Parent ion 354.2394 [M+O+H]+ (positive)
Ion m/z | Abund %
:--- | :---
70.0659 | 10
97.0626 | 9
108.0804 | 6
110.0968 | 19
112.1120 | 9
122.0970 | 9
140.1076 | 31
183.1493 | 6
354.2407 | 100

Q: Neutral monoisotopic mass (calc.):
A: 337.2365
Q: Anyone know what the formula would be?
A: C18H31N3O3
Q: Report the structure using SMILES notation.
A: O=C(CN1CCC(O)(C2CC2)C1)NCCCN1CCCCCC1=O
Q: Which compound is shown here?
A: 2-(3-cyclopropyl-3-hydroxypyrrolidin-1-yl)-N-[3-(2-oxoazepan-1-yl)propyl]acetamide
Q: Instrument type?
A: Bruker timsTOF Pro 2
Q: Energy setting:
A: 20/40/60 eV combined
Q: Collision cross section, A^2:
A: 187.4
